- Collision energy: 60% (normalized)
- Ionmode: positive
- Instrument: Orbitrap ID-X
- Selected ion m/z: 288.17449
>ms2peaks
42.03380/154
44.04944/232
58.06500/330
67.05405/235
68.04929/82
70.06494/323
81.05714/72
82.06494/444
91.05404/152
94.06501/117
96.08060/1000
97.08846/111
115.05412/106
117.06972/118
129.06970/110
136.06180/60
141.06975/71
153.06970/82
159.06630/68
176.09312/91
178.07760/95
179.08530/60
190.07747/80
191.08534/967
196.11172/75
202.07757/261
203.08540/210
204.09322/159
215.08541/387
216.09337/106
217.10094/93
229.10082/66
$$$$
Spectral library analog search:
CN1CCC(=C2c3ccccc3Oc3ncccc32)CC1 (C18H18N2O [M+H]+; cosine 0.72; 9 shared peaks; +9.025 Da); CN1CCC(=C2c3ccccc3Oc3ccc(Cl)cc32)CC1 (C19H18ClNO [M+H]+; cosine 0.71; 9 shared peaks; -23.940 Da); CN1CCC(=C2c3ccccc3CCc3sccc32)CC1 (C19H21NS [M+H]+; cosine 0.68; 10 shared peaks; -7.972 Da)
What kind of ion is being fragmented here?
[M+H]+
Molecular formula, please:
C21H21N
Class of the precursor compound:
Dibenzocycloheptenes
Assigned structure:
c1ccc2c(c1)C(=C1CCN(C)CC1)c1ccccc1C=C2
Identify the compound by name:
Cyproheptadine
